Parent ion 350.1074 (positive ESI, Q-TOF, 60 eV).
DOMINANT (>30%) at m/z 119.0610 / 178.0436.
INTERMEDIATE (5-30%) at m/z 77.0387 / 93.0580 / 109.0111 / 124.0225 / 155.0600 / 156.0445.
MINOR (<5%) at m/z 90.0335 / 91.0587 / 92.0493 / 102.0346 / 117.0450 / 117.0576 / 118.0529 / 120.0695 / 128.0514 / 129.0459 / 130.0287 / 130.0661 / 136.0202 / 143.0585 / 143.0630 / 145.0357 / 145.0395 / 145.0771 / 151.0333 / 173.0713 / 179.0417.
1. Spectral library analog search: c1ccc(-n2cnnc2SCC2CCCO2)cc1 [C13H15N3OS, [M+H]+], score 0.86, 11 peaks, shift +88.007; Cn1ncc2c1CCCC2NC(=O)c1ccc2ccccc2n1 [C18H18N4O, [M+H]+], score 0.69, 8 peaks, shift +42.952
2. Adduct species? [M+H]+
3. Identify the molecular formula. C18H15N5OS
4. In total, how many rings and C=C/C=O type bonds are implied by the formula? 14
5. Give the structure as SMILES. N#Cc1ccccc1NC(=O)CCSc1nncn1-c1ccccc1
6. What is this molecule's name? N-(2-cyanophenyl)-3-[(4-phenyl-4H-1,2,4-triazol-3-yl)sulfanyl]propanamide
